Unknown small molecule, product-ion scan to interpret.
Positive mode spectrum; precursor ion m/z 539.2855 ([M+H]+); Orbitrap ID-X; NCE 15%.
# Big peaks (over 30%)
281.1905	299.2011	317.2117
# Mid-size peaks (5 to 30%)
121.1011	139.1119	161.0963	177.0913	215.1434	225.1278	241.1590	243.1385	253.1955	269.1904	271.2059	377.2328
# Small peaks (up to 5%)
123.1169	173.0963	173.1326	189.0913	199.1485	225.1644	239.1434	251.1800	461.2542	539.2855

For [M+H]+ the neutral molecule weighs 539.2855 - 1.0073 = 538.2782.
Exam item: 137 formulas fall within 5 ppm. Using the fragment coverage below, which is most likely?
C23H39N8O5P +0.2 ppm, 100%
C28H42O10 +0.8 ppm, 100%
C29H46O5S2 -0.8 ppm, 100%
Fragment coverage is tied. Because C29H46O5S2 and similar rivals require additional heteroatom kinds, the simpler C28H42O10 is chosen (+0.8 ppm; RDBE 8).
Product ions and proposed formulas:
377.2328 C22H33O5+, loss of an anhydrohexose (C6H10O5)
317.2117 C20H29O3+, loss of C8H14O7
299.2011 C20H27O2+, loss of C8H16O8
281.1905 C20H25O+, loss of C8H18O9
271.2059 C19H27O+, loss of C9H16O9
269.1904 C19H25O+, loss of C9H18O9
253.1955 C19H25+, loss of C9H18O10
243.1385 C16H19O2+, loss of C12H24O8
241.1590 C17H21O+, loss of C11H22O9
Bond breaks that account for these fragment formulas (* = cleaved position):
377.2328 *OCC1=CC2C(O)C(C)CC2(OC(C)=O)C(=O)C(C)=CC2C(CC1)C2(C)C
299.2011 *CC1=CC2C(O)C(C)CC2(*)C(=O)C(C)=CC2C(CC1)C2(C)C
So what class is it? Prenol lipids / Terpene glycosides
Best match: OCC1OC(OCC2=CC3C(O)C(C)CC3(OC(C)=O)C(=O)C(C)=CC3C(CC2)C3(C)C)C(O)C(O)C1O [C28H42O10]
